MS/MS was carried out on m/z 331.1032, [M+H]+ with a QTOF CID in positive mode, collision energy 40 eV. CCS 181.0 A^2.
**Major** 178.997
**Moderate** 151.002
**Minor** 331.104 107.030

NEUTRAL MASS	330.0951
CANDIDATE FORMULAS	C16H15FN4OS (+2.6 ppm), C10H17F3N4O3S (-4.3 ppm), C18H13F3N2O (-6.3 ppm); 74 CHNOPSFCl formulas within 10 ppm
FORMULA	C16H15FN4OS
FRAGMENTS	178.997 C9H4FOS+, 151.002 C8H4FS+
RDBE	11
SMILES	CCc1nnc2n1CCN(C(=O)c1cc3cc(F)ccc3s1)C2
